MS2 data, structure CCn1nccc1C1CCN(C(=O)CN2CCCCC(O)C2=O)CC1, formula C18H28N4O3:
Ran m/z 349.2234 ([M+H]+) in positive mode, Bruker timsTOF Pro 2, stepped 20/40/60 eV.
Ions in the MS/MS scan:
**big peaks** 170.0816 [C8H12NO3+] / 114.0915 [C6H12NO+] / 142.0866 [C7H12NO2+]
**mid-size peaks** 180.1499 [C10H18N3+] / 85.0650 [C5H9O+]
**small peaks** 70.0656 [C4H8N+] / 349.2242 [C18H29N4O3+]
CCS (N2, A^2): 176.9
